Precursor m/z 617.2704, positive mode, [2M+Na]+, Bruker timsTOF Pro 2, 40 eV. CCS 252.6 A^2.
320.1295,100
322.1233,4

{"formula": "C15H23NO3S", "fragments": "320.1295 C15H23NNaO3S+"}
